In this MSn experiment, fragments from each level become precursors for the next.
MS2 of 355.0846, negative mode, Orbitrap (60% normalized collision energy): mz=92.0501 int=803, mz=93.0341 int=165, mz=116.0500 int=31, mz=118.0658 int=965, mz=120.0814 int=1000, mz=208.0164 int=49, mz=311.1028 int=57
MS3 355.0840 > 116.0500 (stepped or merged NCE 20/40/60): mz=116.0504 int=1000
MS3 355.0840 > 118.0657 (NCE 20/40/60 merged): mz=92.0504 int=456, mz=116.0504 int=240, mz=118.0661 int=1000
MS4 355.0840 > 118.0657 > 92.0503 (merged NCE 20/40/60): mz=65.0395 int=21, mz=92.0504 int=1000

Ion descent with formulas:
C19H16ClN2O3- -(C11H10ClNO3)-> C8H6N-
C19H16ClN2O3- -(C11H8ClNO3)-> C8H8N- -(C2H2)-> C6H6N-
{"adduct": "[M-H]-", "formula": "C19H17ClN2O3", "class": "Benzenoids > Benzene and substituted derivatives > Anilides", "name": "Laquinimod", "smiles": "CCN(C(=O)c1c(O)c2c(Cl)cccc2n(C)c1=O)c1ccccc1"}
